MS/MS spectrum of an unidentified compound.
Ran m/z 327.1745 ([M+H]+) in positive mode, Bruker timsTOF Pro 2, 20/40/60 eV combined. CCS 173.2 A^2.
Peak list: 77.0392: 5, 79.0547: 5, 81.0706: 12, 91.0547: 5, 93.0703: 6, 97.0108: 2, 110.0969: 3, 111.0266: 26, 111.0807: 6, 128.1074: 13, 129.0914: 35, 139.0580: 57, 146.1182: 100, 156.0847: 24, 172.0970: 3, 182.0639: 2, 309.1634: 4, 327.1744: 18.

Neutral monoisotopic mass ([M+H]+): 327.1745 - 1.0073 = 326.1672 Da
The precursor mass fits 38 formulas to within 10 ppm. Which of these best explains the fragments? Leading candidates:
C16H26N2O3S +2.5 ppm, 95%
C10H27N6O2PS +5.6 ppm, 93%
C9H23FN8O2S +7.2 ppm, 90%
Parsimony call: C16H26N2O3S (+2.5 ppm, RDBE 5) beats C10H27N6O2PS, which covers the fragments equally but needs more heteroatom kinds.
Product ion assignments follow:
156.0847 C8H14NS+, loss of C8H13NO3
146.1182 C7H16NO2+, loss of C9H11NOS
139.0580 C8H11S+, loss of C8H16N2O3
129.0914 C7H13O2+, loss of C9H14N2OS
111.0266 C6H7S+, loss of C10H20N2O3
Putative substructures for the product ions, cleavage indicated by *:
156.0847 *NC(C)Cc1ccc(C)s1
146.1182 *NCC1(CO)CCOCC1
139.0580 *C(C)Cc1ccc(C)s1
129.0914 *CC1(CO)CCOCC1
The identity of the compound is Cc1ccc(CC(C)NC(=O)NCC2(CO)CCOCC2)s1, formula C16H26N2O3S.
